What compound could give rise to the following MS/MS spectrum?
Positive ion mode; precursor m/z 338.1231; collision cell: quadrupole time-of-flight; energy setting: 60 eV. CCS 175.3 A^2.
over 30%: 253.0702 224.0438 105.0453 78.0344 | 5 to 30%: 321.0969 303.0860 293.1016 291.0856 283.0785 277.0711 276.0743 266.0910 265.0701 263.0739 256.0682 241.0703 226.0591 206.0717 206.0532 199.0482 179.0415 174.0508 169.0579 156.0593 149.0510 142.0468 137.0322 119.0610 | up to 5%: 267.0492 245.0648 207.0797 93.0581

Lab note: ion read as [M+H]+, so M = 338.1231 - 1.0073 = 337.1158 Da.
Within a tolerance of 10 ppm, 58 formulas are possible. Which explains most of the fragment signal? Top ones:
C10H20FN7OS2 +1.0 ppm, 85%
C10H20N5O6P +2.1 ppm, 85%
C15H14F3N5O +2.3 ppm, 88%
C8H22F2N5O3PS +2.7 ppm, 89%
C11H21FN5O2PS +6.1 ppm, 79%
Fragment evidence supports C15H14F3N5O and C8H22F2N5O3PS equally; accepted formula C15H14F3N5O at +2.3 ppm with RDBE 10.
Formulas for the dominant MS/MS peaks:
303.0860 C15H10F3N4+, loss of H5NO
293.1016 C14H12F3N4+, loss of formamide (or NH3 + CO) (CH3NO)
277.0711 C13H8F3N4+, loss of C2H7NO
253.0702 C11H8F3N4+, loss of C4H7NO
241.0703 C10H8F3N4+, loss of C5H7NO
224.0438 C10H5F3N3+, loss of C5H10N2O
199.0482 C9H6F3N2+, loss of C6H9N3O
Which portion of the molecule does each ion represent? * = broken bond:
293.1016 *C1CCN(c2cc(C(F)(F)F)nc(-c3ccccn3)n2)C1
277.0711 *CCN(C*)c1cc(C(F)(F)F)nc(-c2ccccn2)n1
241.0703 *N(*)c1cc(C(F)(F)F)nc(-c2ccccn2)n1
224.0438 *c1cc(C(F)(F)F)nc(-c2ccccn2)n1
Formula C15H14F3N5O - structure NC(=O)C1CCN(c2cc(C(F)(F)F)nc(-c3ccccn3)n2)C1.
